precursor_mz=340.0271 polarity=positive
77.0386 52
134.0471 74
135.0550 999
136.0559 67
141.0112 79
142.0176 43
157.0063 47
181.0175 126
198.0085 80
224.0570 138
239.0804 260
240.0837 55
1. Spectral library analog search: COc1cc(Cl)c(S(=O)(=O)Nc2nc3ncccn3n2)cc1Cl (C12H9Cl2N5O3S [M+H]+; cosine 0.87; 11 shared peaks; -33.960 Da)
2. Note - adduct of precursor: [M+H]+
3. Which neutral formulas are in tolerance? C12H10ClN5O3S (+1.6 ppm), C17H7ClFN3O2 (-3.7 ppm), C10H7ClFN9S (-5.7 ppm), C13H11ClN3O4P (+6.6 ppm); 108 CHNOPSFCl formulas within 10 ppm
4. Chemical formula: C12H10ClN5O3S
5. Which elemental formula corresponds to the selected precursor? C12H11ClN5O3S+
6. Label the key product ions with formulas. 198.0085 C5H4N5O2S+; 77.0386 C6H5+
7. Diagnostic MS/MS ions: 77.0386 = phenyl
8. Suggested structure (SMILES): COc1ccc(S(=O)(=O)Nc2nc3ncccn3n2)cc1Cl
9. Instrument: Bruker timsTOF Pro 2
10. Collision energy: 40 eV
11. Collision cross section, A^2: 175.4
